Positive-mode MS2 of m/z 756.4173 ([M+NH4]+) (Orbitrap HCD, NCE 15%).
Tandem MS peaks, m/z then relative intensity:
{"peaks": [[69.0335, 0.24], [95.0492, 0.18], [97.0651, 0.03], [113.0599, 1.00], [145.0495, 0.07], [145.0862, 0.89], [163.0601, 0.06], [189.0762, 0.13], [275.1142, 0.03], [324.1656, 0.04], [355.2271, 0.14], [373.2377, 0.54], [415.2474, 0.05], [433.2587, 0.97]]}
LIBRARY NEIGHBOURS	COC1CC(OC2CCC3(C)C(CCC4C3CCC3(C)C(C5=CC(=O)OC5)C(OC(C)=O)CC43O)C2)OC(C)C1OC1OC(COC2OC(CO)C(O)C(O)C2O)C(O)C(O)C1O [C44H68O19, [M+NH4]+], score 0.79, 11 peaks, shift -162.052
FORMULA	C38H58O14
FRAGMENTS	433.2587 C25H37O6+, 373.2377 C23H33O4+, 355.2271 C23H31O3+, 189.0762 C8H13O5+, 145.0862 C7H13O3+, 113.0599 C6H9O2+, 95.0492 C6H7O+, 69.0335 C4H5O+
CLASS	Steroid lactones
SMILES	COC1CC(OC2CCC3(C)C(CCC4C3CCC3(C)C(C5=CC(=O)OC5)C(OC(C)=O)CC43O)C2)OC(C)C1OC1OC(CO)C(O)C(O)C1O
NAME	Urechitoxin
MAIN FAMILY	Apocynaceae
